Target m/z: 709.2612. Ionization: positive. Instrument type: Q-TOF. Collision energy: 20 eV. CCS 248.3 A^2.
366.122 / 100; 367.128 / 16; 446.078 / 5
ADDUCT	[2M+Na]+
FORMULA	C18H21N3O2S
